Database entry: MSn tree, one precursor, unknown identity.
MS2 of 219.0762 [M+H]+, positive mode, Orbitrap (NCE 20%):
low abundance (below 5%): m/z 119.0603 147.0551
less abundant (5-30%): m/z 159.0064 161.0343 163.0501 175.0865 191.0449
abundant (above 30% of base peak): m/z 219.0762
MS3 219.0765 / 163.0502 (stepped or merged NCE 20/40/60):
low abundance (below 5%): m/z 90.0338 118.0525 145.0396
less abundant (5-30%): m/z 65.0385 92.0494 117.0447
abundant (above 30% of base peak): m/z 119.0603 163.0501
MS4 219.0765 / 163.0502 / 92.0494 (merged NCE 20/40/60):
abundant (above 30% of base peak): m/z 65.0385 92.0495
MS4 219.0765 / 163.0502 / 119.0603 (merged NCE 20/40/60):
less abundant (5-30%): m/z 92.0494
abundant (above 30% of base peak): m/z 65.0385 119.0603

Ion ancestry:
C11H11N2O3+, minus C3H4O gives C8H7N2O2+, minus CO2 gives C7H7N2+
FORMULA	C11H10N2O3
SMILES	O=C(O)c1ccc2[nH]c(=O)n(C3CC3)c2c1
